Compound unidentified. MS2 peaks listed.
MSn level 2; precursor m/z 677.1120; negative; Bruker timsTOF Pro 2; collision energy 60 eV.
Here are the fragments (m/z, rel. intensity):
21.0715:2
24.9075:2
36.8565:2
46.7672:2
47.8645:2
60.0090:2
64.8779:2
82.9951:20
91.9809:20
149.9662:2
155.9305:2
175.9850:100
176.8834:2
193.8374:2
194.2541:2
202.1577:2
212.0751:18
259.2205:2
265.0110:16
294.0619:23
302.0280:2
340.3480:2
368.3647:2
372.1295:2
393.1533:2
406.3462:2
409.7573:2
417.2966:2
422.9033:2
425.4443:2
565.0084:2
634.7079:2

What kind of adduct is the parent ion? [2M-H]-. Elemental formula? C15H17NO4S2. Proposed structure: Cc1ccccc1C(C)N(C)S(=O)(=O)c1csc(C(=O)O)c1.
